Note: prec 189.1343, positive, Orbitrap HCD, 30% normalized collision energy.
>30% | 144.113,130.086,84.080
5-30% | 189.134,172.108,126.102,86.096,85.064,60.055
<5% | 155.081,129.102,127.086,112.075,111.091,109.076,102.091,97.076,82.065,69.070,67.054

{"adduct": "[M+H]+", "candidate_formulas": "C7H16N4O2 (-1.6 ppm)", "formula": "C7H16N4O2", "fragments": "144.113 C6H14N3O+, 130.086 C6H12NO2+, 84.080 C5H10N+", "class": "Amino acids, peptides, and analogues", "np_class": "Amino acids and Peptides / Small peptides / Aminoacids", "smiles": "NC(N)=NCCCCC(N)C(=O)O", "name": "L-Homoarginine", "main_genus": "Lathyrus"}
